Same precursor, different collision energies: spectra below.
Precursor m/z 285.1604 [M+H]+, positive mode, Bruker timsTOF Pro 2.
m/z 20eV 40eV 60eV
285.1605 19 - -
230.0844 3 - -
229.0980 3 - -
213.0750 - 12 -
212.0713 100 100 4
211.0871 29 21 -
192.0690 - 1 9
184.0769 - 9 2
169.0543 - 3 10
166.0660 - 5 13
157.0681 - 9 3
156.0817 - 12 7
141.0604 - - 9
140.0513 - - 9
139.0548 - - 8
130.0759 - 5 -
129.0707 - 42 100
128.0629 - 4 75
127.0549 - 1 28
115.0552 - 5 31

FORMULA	C17H20N2O2
SMILES	CCC(C)NC(=O)c1cc(-c2ccccc2)c(C)[nH]c1=O
